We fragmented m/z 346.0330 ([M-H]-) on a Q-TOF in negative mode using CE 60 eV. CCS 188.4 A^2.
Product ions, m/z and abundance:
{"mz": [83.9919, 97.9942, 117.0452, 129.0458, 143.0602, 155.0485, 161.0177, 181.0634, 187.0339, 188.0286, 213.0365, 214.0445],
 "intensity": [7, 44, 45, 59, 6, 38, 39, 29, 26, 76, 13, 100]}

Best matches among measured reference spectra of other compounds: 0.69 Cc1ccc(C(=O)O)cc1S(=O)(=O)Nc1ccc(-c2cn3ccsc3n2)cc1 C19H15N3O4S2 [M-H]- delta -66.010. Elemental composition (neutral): C15H13N3O3S2. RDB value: 11. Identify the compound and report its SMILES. O=C(O)CSCC(=O)Nc1ccc(-c2cn3ccsc3n2)cc1.
